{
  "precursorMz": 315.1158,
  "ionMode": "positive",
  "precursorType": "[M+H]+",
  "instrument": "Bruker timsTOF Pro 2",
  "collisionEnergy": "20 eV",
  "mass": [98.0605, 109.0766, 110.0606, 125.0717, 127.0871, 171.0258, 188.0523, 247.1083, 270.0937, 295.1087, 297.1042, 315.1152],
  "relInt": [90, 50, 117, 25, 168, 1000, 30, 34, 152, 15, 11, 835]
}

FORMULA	C14H16F2N2O4
FRAGMENTS	270.0937 C13H14F2NO3+; 171.0258 C8H5F2O2+; 127.0871 C6H11N2O+
RDBE	7
GROUPS	amide; alcohol; benzene ring; piperidine
SMILES	NC(=O)C1(O)CCN(C(=O)c2cccc(OC(F)F)c2)CC1
